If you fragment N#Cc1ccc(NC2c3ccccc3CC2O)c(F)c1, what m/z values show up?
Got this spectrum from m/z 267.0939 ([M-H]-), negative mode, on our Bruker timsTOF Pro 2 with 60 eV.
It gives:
135.0371,100.0%; 115.0305,94.0%; 102.0358,2.4%; 100.0195,65.1%; 88.0195,18.4%; 74.0045,3.8%; 74.0028,3.7%; 64.0211,2.4%
CCS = 161.2
